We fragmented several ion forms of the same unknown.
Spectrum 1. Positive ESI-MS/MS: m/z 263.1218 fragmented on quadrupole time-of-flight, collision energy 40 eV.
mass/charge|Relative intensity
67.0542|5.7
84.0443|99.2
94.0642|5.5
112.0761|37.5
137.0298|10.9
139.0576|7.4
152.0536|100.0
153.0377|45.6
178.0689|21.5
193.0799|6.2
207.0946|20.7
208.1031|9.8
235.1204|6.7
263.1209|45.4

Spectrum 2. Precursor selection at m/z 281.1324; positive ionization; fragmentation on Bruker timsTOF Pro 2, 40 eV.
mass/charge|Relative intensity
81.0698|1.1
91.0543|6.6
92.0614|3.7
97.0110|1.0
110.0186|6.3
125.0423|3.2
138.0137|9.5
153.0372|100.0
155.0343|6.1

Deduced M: 280.1251 from 263.1218 as [M+H-H2O]+, 280.1251 from 281.1324 as [M+H]+.
1. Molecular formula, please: C14H20N2O2S
2. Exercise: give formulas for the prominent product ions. from the [M+H-H2O]+ precursor, 178.0689 C10H12NS+; 153.0377 C8H9OS+; 152.0536 C8H10NS+; 112.0761 C6H10NO+; 84.0443 C4H6NO+
3. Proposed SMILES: CCc1sc(C(=O)NC2CCNC(=O)CC2)cc1C
4. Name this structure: 5-ethyl-4-methyl-N-(7-oxoazepan-4-yl)thiophene-2-carboxamide
